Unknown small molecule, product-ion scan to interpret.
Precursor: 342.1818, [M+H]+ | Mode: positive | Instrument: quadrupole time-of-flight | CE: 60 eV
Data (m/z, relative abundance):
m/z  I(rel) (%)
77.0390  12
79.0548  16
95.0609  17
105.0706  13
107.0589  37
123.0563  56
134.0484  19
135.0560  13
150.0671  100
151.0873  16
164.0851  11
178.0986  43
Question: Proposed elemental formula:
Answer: C19H23N3O3
Question: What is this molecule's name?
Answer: 3-ethyl-7-[2-(4-ethylphenoxy)acetyl]-3H,4H,5H,6H,7H,8H-pyrido[3,4-d]pyrimidin-4-one
Question: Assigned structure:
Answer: CCc1ccc(OCC(=O)N2CCc3c(ncn(CC)c3=O)C2)cc1
